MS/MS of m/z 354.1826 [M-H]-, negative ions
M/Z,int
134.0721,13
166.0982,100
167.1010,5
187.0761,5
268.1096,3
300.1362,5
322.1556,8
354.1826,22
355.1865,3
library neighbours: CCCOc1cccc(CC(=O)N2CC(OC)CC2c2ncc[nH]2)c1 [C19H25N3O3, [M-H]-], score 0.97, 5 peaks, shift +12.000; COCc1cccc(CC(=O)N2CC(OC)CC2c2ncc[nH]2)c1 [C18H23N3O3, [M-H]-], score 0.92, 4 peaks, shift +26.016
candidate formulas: C20H25N3O3 (+0.8 ppm), C18H27F2N3S (+1.4 ppm), C11H30N7O2PS (-5.8 ppm), C17H35Cl2NS (+8.9 ppm), C12H26FN5O6 (+8.9 ppm); 43 CHNOPSFCl formulas within 10 ppm
formula: C20H25N3O3
smiles: CC=CCOc1cccc(CC(=O)N2CC(OC)CC2c2ncc[nH]2)c1
instrument: Bruker timsTOF Pro 2
collision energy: 20 eV
ccs: 186.4
